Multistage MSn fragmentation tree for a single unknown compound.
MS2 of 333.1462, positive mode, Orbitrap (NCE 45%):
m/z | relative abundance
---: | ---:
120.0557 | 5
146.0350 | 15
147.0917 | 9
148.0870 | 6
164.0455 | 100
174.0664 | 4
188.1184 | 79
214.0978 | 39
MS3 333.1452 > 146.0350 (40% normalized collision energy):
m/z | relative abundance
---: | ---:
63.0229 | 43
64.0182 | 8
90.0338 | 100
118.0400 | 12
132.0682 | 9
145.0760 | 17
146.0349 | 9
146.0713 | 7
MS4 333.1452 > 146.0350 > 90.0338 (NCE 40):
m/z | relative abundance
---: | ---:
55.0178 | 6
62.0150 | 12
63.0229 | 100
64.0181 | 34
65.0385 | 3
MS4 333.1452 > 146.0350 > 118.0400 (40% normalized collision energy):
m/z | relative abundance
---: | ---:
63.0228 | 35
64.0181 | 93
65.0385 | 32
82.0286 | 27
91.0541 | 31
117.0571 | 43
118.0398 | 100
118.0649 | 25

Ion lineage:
C18H17N6O+ -(C11H13N3)-> C7H4N3O+ -(CN2O)-> C6H4N+
C18H17N6O+ -(C11H13N3)-> C7H4N3O+ -(CO)-> C6H4N3+
Which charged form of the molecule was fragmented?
[M+H]+
Q: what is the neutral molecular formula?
C18H16N6O
Deduced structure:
Cc1cc(C)n(-c2ccc(NC(=O)c3[nH]nc4ncccc34)cc2)n1
